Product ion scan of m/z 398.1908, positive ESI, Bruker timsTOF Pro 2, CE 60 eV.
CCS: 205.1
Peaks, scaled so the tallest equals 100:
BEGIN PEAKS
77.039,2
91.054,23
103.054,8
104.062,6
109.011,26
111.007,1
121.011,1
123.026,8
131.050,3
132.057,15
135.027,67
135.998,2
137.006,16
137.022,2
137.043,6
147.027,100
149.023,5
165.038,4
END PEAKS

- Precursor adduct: [M+H]+
- What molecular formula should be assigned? C22H27N3O2S
- Product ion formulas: 147.027 C9H7S+, 135.027 C8H7S+, 109.011 C6H5S+
- SMILES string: CCSc1ccccc1C(=O)N1CCN(CC(=O)NCc2ccccc2)CC1
